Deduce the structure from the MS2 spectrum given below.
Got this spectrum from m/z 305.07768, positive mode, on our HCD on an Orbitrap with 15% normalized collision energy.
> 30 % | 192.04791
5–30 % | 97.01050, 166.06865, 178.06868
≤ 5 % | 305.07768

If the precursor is [M+H]+, then M = 305.07768 - 1.0073 = 304.0704 Da.
The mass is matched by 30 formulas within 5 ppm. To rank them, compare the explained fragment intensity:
C15H16N2OS2 0.0 ppm, 100%
C12H14F2N2O3S +3.6 ppm, 100%
C12H17FN2O2S2 -3.8 ppm, 100%
C7H18ClFN6S2 -1.0 ppm, 95%
C9H15F3N2O4S -0.2 ppm, 90%
Result: C15H16N2OS2 (0.0 ppm, RDBE 9). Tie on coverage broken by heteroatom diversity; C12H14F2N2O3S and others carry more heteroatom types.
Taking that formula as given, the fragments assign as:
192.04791 C10H10NOS+, loss of C5H7NS
166.06865 C9H12NS+, loss of C6H5NOS
97.01050 C5H5S+, loss of C10H12N2OS
Candidate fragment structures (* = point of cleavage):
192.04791 *C(=O)c1cc2sc(CC)cc2n1C
166.06865 *c1cc2sc(CC)cc2n1C
97.01050 *Cc1cccs1
The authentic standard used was 2-ETHYL-4-METHYL-N-[(THIOPHEN-2-YL)METHYL]-4H-THIENO[3,2-B]PYRROLE-5-CARBOXAMIDE, C15H16N2OS2, SMILES CCc1cc2c(cc(C(=O)NCc3cccs3)n2C)s1.
Heads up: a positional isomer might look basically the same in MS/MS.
